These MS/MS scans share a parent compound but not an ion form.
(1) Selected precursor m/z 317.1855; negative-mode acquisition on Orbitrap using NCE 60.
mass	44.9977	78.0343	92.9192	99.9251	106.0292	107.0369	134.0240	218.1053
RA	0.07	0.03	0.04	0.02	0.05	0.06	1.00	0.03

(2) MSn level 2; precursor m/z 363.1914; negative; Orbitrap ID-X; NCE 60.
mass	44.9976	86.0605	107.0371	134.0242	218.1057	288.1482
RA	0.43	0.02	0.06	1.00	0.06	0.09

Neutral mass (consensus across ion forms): 318.1928 from 317.1855 as [M-H]-; 318.1932 from 363.1914 as [M+HCOO]-
FORMULA	C18H26N2O3
FRAGMENTS	from the [M+HCOO]- precursor, 288.1482 C16H20N2O3-, 218.1057 C12H14N2O2-, 134.0242 C7H4NO2-, 107.0371 C6H5NO-
SMILES	CCCC(=O)N1CCC(C(=O)Nc2ccc(OCC)cc2)CC1
